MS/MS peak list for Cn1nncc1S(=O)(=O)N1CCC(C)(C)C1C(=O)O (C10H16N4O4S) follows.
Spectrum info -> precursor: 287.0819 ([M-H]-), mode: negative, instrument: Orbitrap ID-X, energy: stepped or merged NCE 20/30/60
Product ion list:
287.082 ... 42% [C10H15N4O4S-]
146.003 ... 100% [C3H4N3O2S-]
142.087 ... 2% [C7H12NO2-]
82.041 ... 30% [C3H4N3-]
64.970 ... 2% [HO2S-]
54.034 ... 60% [C3H4N-]
52.019 ... 2% [C3H2N-]
